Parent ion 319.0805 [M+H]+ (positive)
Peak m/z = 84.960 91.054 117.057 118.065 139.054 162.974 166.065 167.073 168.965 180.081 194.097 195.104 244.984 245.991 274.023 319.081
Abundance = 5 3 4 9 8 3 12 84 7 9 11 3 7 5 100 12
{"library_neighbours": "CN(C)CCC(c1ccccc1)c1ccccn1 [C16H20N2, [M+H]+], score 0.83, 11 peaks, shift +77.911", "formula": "C16H19BrN2", "smiles": "CN(C)CCC(c1ccc(Br)cc1)c1ccccn1", "name": "Brompheniramine", "instrument": "Orbitrap ID-X, MSn scans merged into one pseudo-MS2", "collision_energy": "merged NCE 15/20/40/60"}
